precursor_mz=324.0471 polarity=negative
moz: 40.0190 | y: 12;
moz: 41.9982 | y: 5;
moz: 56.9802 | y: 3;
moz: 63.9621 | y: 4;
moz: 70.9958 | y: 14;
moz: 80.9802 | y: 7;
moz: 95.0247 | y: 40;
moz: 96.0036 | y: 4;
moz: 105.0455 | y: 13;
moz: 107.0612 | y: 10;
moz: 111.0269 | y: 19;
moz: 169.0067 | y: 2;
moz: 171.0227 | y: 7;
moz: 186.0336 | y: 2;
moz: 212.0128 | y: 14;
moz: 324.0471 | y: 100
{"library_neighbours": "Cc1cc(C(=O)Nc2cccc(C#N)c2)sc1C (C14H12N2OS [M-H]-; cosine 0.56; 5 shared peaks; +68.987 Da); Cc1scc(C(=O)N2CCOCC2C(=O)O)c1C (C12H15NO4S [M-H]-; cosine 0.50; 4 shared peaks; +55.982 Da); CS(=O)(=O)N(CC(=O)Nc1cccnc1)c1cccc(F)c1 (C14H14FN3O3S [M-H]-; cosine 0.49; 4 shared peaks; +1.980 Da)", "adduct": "[M-H]-", "neutral_mass": "325.0555", "formula": "C13H15N3O3S2", "fragments": "212.0128 C7H6N3O3S-; 171.0227 C6H7N2O2S-; 111.0269 C6H7S-; 107.0612 C6H7N2-; 105.0455 C6H5N2-; 96.0036 C5H4S-; 63.9621 O2S-; 41.9982 CNO-", "groups": "amide, sulfonamide, thiophene, imidazole", "smiles": "Cc1scc(C(=O)NS(=O)(=O)c2cnc3n2CCC3)c1C", "instrument": "Orbitrap ID-X, MSn scans merged into one pseudo-MS2", "collision_energy": "NCE 20/40/45/60 merged"}
